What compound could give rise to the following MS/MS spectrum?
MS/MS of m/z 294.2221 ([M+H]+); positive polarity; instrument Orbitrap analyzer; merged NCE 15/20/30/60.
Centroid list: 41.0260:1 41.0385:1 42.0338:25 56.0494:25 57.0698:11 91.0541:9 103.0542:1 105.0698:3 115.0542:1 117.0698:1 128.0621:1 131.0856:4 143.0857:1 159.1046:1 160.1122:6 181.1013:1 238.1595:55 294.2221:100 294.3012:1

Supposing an [M+H]+ ion, M works out to 294.2221 - 1.0073 = 293.2148 Da.
Candidates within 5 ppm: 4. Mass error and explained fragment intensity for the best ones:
C21H27N +1.6 ppm, 100%
C18H28FNO -2.3 ppm, 60%
C11H25F2N7 +3.0 ppm, 82%
C13H31N3O2S +3.8 ppm, 43%
Selected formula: C21H27N (error +1.6 ppm, RDBE 9).
Consistent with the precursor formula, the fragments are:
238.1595 C17H20N+, loss of butene (C4H8)
160.1122 C11H14N+, loss of C10H14
131.0856 C10H11+, loss of C11H17N
91.0541 C7H7+, loss of C14H21N
57.0698 C4H9+, loss of C17H19N; butyl cation
56.0494 C3H6N+, loss of C18H22
42.0338 C2H4N+, loss of C19H24
Cleavage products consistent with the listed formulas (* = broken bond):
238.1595 *N1CCC(c2ccccc2)(c2ccccc2)CC1
57.0698 *C(C)(C)C
It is Budipine, C21H27N; SMILES string CC(C)(C)N1CCC(c2ccccc2)(c2ccccc2)CC1.
